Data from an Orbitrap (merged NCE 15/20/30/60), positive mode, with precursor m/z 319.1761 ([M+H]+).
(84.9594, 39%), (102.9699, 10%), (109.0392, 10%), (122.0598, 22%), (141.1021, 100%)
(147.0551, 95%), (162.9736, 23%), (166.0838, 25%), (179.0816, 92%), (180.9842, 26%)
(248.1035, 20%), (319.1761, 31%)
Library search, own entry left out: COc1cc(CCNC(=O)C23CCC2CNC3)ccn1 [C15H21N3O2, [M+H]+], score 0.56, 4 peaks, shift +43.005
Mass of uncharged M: 318.1692
Formulas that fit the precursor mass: C16H30O2S2 (+0.3 ppm), C16H22N4O3 (-1.2 ppm), C11H23ClN8O (+1.5 ppm), C8H24ClFN8O2 (-2.1 ppm), C16H25ClF2N2 (+4.4 ppm); 15 CHNOPSFCl formulas within 5 ppm
Q: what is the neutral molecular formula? C16H22N4O3
Which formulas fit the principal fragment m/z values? 248.1035 C12H14N3O3+, 179.0816 C9H11N2O2+, 147.0551 C8H7N2O+, 141.1021 C7H13N2O+, 122.0598 C7H8NO+
Output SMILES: C1CC1C(=O)NC1CN(C(=O)Nc2cc(CCOC)ccn2)C1
